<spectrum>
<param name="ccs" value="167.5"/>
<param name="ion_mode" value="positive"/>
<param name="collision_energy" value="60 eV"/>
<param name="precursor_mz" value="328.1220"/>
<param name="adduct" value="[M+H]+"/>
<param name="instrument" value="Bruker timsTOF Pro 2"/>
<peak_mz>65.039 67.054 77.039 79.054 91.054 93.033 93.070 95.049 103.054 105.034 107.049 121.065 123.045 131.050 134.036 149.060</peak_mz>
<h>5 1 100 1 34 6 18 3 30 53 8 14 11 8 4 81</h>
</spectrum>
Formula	C15H21NO5S
Groups	amide; benzene ring
Smiles	CCN(CC)C(=O)CS(=O)(=O)Cc1cccc2c1OCCO2
Name	2-[(2,3-dihydro-1,4-benzodioxin-5-yl)methanesulfonyl]-N,N-diethylacetamide
